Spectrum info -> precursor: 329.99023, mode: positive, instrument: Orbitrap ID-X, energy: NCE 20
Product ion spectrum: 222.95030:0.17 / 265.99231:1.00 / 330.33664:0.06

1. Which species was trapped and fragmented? [M+H]+
2. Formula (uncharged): C11H12BrN3O2S
3. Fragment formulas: 265.99231 C10H9BrN3O+, 222.95030 C8H4BrN2O+
4. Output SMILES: C[S+]([O-])CCNC(=O)c1ccc2c(Br)cnn2c1
5. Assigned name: 3-bromo-N-(2-methanesulfinylethyl)pyrazolo[1,5-a]pyridine-6-carboxamide
